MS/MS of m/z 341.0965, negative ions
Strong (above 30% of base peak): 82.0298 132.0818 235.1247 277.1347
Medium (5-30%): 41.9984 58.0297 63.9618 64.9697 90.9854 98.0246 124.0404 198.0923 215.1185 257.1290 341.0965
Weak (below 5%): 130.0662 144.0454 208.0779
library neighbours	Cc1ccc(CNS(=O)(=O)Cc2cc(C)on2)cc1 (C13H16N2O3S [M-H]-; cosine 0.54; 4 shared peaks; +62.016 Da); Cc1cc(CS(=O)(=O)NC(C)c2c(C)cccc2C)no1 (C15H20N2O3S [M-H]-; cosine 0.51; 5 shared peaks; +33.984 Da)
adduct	[M-H]-
formula	C15H19FN2O4S
smiles	CC(=O)NCC(=O)N1CCC(c2ccccc2F)S(=O)(=O)CC1
instrument	Orbitrap ID-X, MSn scans merged into one pseudo-MS2
collision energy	merged NCE 15/20/40/60
